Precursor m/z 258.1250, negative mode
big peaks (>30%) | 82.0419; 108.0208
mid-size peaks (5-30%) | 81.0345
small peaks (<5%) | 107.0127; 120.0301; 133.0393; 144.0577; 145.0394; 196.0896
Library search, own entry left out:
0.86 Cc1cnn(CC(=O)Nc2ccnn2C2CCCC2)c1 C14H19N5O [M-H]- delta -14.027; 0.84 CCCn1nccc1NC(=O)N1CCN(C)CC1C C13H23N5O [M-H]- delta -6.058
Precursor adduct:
[M-H]-
Determine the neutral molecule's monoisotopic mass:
259.1321
Formula:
C14H17N3O2
Give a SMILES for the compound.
Cc1occc1C(=O)Nc1ccnn1C1CCCC1
Name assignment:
N-(1-cyclopentyl-1H-pyrazol-5-yl)-2-methylfuran-3-carboxamide
MS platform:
Bruker timsTOF Pro 2
CE:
60 eV
Collision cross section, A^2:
163.4
